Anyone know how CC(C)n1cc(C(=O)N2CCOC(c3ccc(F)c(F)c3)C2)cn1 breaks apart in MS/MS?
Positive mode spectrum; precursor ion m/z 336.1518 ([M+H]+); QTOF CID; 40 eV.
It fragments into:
over 30%: 95.025 [C4H3N2O+]
5 to 30%: 137.071 [C7H9N2O+]; 207.073
up to 5%: 180.062 [C10H8F2N+]
Ion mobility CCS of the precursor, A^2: 181.7
